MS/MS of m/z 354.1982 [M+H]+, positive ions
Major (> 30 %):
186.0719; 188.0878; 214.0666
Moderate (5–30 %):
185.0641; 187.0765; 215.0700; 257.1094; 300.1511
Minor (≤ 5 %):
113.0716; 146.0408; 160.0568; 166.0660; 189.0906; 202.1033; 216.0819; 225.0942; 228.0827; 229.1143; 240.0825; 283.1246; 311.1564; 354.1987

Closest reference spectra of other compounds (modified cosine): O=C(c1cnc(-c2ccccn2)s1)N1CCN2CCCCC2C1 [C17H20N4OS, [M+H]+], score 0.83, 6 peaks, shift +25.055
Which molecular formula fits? C21H24FN3O
Note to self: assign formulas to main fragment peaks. 300.1511 C17H19FN3O+, 283.1246 C17H16FN2O+, 257.1094 C15H14FN2O+, 214.0666 C13H9FNO+, 188.0878 C12H11FN+, 186.0719 C12H9FN+, 185.0641 C12H8FN+
Can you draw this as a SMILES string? O=C(c1cc(C2CC2)nc2ccc(F)cc12)N1CCN(CC2CC2)CC1
Which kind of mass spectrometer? Bruker timsTOF Pro 2
Energy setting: 40 eV
CCS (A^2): 195.3
